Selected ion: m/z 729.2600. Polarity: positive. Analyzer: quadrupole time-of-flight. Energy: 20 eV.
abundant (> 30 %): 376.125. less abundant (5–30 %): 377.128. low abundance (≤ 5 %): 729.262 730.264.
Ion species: [2M+Na]+
Neutral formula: C17H18F3N3O2
